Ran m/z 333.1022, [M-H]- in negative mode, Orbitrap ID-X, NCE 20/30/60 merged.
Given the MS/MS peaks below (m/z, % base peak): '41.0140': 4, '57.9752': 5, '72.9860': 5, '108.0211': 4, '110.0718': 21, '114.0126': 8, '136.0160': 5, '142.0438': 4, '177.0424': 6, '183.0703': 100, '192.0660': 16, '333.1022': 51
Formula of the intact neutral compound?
C15H18N4O3S
What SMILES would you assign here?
COc1ccc(C(=O)N2CCN(c3nnc(C)s3)CC2)c(O)c1
